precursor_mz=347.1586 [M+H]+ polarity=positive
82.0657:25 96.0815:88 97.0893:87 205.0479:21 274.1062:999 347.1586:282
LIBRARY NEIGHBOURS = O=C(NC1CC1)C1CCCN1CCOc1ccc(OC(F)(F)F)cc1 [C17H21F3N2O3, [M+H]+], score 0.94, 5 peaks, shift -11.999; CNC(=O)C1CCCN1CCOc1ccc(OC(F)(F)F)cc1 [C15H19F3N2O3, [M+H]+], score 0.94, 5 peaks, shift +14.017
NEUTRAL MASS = 346.1504
CANDIDATE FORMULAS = C8H24Cl2N10O (+0.5 ppm), C11H27FN4O3S2 (+1.3 ppm), C16H21F3N2O3 (+2.6 ppm), C19H20F2N2O2 (+5.9 ppm), C15H29ClF2O2S (-9.1 ppm); 67 CHNOPSFCl formulas within 10 ppm
FORMULA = C16H21F3N2O3
PRECURSOR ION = C16H22F3N2O3+
SMILES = CN(C)C(=O)C1CCCN1CCOc1ccc(OC(F)(F)F)cc1
INSTRUMENT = Bruker timsTOF Pro 2
COLLISION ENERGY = stepped 20/40/60 eV
CCS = 176.8
